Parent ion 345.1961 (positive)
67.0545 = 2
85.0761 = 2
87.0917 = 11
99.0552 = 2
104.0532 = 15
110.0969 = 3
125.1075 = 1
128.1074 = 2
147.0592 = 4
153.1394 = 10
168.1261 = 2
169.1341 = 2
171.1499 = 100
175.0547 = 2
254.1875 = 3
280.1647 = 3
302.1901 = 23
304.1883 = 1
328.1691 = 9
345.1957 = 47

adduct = [M+H]+
formula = C15H28N4O3S
fragments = 302.1901 C14H28N3O2S+, 171.1499 C9H19N2O+, 153.1394 C9H17N2+, 104.0532 C4H10NS+, 87.0917 C4H11N2+
smiles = CSCCC(NC(N)=O)C(=O)N1CCN(C2CCCC2O)CC1
instrument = Bruker timsTOF Pro 2
collision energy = stepped 20/40/60 eV
ccs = 178.8
